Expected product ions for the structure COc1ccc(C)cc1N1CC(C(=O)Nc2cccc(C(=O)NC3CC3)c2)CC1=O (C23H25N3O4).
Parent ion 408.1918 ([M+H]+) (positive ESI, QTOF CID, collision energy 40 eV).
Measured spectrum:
mz,intensity
323.139,8
294.114,3
291.113,3
202.050,7
188.072,3
174.055,4
150.092,100
148.076,6
135.069,28
134.061,8
122.097,2
120.045,6
107.073,2
